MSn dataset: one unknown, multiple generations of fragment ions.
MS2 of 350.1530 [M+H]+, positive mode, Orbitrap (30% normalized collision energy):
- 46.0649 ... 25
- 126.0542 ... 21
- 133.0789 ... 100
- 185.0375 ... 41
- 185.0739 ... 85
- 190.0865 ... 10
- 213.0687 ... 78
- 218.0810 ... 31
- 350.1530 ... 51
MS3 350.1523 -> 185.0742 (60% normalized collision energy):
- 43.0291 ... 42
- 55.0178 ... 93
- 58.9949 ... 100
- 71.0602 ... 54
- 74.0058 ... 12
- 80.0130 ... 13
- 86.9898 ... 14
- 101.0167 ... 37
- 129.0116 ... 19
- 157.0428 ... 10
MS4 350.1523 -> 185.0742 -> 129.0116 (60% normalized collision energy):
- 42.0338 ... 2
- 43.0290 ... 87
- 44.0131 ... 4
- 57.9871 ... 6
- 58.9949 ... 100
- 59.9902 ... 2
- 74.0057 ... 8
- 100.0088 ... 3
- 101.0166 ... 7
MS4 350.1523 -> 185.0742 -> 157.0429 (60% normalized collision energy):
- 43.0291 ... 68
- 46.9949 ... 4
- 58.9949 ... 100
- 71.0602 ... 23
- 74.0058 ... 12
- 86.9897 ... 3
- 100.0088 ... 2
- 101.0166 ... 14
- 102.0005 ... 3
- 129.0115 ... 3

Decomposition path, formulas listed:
C17H24N3O3S+ -(C9H11NO2)-> C8H13N2OS+ -(C4H8)-> C4H5N2OS+
C17H24N3O3S+ -(C9H11NO2)-> C8H13N2OS+ -(C2H4)-> C6H9N2OS+
{"formula": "C17H23N3O3S", "smiles": "C1(C(=O)Nc2cccc(OCC)c2)CC(=O)N(CC)C(=NCC)S1", "name": "N-(3-ethoxyphenyl)-3-ethyl-2-(ethylimino)-4-oxo-1,3-thiazinane-6-carboxamide"}
